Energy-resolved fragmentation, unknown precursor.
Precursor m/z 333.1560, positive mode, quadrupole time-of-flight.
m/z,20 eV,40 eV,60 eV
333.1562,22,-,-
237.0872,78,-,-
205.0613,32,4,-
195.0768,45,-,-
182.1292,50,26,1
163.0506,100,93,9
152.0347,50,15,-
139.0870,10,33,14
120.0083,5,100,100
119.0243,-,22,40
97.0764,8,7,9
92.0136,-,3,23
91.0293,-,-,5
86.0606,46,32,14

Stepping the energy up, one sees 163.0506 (C8H7N2O2+) lose its lead to 120.0083 (C6H2NO2+).
1. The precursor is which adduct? [M+H]+
2. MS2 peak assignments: 237.0872 C11H13N2O4+; 205.0613 C10H9N2O3+; 195.0768 C9H11N2O3+; 182.1292 C9H16N3O+; 163.0506 C8H7N2O2+; 152.0347 C7H6NO3+; 139.0870 C7H11N2O+; 120.0083 C6H2NO2+
3. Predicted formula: C16H20N4O4
4. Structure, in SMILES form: COC(=O)c1ccc(C(=O)N2CCOCC2c2c(C)n[nH]c2C)[nH]1
5. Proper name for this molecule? methyl 5-[3-(3,5-dimethyl-1H-pyrazol-4-yl)morpholine-4-carbonyl]-1H-pyrrole-2-carboxylate
